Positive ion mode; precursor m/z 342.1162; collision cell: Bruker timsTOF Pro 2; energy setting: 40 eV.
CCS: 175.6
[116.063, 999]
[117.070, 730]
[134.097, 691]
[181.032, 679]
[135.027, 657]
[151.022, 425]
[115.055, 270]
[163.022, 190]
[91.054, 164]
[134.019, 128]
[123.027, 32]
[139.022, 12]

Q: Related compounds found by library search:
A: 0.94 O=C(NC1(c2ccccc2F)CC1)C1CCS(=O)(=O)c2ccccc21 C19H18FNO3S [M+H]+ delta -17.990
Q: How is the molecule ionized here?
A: [M+H]+
Q: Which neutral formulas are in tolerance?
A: C19H19NO3S (+1.1 ppm), C11H20F5NO3S (+1.5 ppm), C7H19F4N7S2 (+2.9 ppm); 69 CHNOPSFCl formulas within 10 ppm
Q: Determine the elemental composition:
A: C19H19NO3S
Q: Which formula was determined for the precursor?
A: C19H20NO3S+
Q: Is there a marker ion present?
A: 91.054 = benzyl/tropylium
Q: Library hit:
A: 1,1-dioxo-N-(1-phenylcyclopropyl)-3,4-dihydro-2H-1lambda6-benzothiopyran-4-carboxamide
Q: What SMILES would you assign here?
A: O=C(NC1(c2ccccc2)CC1)C1CCS(=O)(=O)c2ccccc21
